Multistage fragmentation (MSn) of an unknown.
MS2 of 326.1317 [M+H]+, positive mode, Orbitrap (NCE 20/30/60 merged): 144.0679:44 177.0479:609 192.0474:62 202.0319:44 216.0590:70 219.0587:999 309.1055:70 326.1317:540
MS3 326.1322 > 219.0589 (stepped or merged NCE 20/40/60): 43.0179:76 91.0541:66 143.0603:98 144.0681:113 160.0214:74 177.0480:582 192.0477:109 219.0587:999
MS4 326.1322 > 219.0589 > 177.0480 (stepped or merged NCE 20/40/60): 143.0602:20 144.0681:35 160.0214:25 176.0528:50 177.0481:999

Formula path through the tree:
C18H20N3OS+ -(C7H9N)-> C11H11N2OS+ -(C2H2O)-> C9H9N2S+
FORMULA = C18H19N3OS
SMILES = Cc1ccc(NCc2nc3sc4c(c3c(=O)[nH]2)CCCC4)cc1
